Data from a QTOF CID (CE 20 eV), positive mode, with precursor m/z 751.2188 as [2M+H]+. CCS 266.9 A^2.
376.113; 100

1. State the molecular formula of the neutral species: C18H18FN3O3S
